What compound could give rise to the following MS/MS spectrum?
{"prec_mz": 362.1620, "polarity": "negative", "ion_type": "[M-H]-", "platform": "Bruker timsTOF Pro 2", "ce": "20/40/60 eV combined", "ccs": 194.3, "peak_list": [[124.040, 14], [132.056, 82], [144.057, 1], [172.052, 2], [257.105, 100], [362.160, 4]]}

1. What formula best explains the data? C20H21N5O2
2. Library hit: 2-(cyclopropylformamido)-N-{1-[2-(pyridin-2-yl)ethyl]-1H-1,3-benzodiazol-2-yl}acetamide
3. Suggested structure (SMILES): O=C(CNC(=O)C1CC1)Nc1nc2ccccc2n1CCc1ccccn1
